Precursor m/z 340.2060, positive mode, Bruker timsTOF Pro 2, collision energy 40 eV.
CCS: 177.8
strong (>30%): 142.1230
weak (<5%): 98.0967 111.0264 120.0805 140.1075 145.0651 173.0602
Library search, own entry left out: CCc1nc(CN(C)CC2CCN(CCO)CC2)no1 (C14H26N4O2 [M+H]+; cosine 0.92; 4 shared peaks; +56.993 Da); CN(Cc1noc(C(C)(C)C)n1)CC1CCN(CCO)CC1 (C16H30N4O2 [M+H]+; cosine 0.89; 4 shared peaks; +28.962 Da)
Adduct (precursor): [M+H]+
Enter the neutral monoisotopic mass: 339.1980
Which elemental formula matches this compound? C17H29N3O2S
Exercise: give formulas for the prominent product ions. 142.1230 C8H16NO+; 111.0264 C6H7S+; 98.0967 C6H12N+
Output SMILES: CC(NC(=O)CN(C)CC1CCN(CCO)CC1)c1cccs1
